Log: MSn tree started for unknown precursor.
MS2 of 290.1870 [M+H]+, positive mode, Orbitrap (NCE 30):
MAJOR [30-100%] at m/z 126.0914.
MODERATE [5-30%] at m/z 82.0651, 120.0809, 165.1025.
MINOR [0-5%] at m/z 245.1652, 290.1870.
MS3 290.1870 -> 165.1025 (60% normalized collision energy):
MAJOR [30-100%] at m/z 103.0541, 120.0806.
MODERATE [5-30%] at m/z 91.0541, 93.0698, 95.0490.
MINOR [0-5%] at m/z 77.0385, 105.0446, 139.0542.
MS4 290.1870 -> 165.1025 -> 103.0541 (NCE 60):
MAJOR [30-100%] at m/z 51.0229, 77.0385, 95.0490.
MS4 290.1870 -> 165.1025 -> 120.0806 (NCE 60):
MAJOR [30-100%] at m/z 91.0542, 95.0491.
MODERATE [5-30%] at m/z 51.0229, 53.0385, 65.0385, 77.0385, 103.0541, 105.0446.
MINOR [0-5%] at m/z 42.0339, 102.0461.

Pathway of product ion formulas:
C16H24N3O2+ -(C7H11NO)-> C9H13N2O+ -(CH6N2O)-> C8H7+
C16H24N3O2+ -(C7H11NO)-> C9H13N2O+ -(CH3NO)-> C8H10N+
What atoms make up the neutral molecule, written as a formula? C16H23N3O2
SMILES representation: NC(=O)C(Cc1ccccc1)NC(=O)CCC1CCNC1
